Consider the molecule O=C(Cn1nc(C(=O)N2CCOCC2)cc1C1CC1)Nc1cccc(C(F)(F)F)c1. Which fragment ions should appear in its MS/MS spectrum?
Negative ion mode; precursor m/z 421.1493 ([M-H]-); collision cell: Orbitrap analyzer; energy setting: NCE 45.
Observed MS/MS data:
41.9980:7[CNO-] 119.0608:4[C7H7N2-] 121.0762:6[C7H9N2-] 147.0554:100[C8H7N2O-] 160.0369:11[C7H5F3N-] 186.0161:16 234.1255:3 306.0848:28 308.1008:13 421.1482:32[C20H20F3N4O3-]
